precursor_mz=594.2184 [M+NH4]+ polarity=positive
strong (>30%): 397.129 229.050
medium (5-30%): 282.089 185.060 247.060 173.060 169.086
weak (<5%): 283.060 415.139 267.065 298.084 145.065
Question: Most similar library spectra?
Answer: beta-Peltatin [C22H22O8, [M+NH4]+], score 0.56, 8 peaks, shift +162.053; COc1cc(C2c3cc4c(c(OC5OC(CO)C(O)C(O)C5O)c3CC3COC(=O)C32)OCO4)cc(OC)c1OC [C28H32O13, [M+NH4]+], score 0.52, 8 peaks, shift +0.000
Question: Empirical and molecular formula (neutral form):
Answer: C28H32O13
Question: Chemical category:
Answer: Lignan lactones / Podophyllotoxins
Question: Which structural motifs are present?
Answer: lactone; alcohol; methoxy; glycoside; benzene ring
Question: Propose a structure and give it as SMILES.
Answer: c1(C2c3cc4c(cc3C(OC3OC(CO)C(O)C(O)C3O)C3COC(=O)C23)OCO4)cc(OC)c(OC)c(OC)c1
Question: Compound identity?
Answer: Podophyllotoxin 4-O-glucoside
Question: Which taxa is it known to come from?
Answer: Sinopodophyllum hexandrum, Linum flavum, Linum catharticum, Linum cariense
Question: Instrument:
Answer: Orbitrap ID-X
Question: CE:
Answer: stepped or merged NCE 15/20/60
